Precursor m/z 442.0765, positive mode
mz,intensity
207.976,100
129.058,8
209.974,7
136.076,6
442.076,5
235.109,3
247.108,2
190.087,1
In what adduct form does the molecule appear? [M+H]+. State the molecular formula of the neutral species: C21H20BrN3O3. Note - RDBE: 13. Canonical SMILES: COc1ccc(N2CC(C(=O)NCc3cc4cc(Br)ccc4[nH]3)CC2=O)cc1. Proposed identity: N-[(5-bromo-1H-indol-2-yl)methyl]-1-(4-methoxyphenyl)-5-oxopyrrolidine-3-carboxamide. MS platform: Bruker timsTOF Pro 2. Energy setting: stepped 20/40/60 eV. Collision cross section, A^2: 189.6.
